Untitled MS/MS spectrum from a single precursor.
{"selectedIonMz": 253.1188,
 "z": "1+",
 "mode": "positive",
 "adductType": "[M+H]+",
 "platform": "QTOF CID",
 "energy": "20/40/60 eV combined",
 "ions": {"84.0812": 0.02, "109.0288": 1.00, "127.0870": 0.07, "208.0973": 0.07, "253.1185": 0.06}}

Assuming [M+H]+, what neutral mass results? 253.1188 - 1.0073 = 252.1115 Da.
The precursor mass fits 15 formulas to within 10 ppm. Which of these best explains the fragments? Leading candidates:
C12H16N2O4 +2.0 ppm, 100%
C9H17FN2O5 -2.5 ppm, 8%
C10H18F2N2OS +2.9 ppm, 14%
C7H17ClN6O2 +5.4 ppm, 14%
C10H13FN6O -7.8 ppm, 8%
Final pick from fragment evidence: C12H16N2O4, at +2.0 ppm, RDBE 6.
Taking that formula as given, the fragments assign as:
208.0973 C11H14NO3+, loss of formamide (or NH3 + CO) (CH3NO)
127.0870 C6H11N2O+, loss of C6H6O3
109.0288 C6H5O2+, loss of C6H12N2O2
Proposed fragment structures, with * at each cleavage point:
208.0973 *C1(O)CCCN(C(=O)c2ccoc2C)C1
127.0870 *N1CCCC(*)(C(N)=O)C1
109.0288 *C(=O)c1ccoc1C
Answer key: 3-hydroxy-1-(2-methylfuran-3-carbonyl)piperidine-3-carboxamide (C12H16N2O4); SMILES Cc1occc1C(=O)N1CCCC(O)(C(N)=O)C1
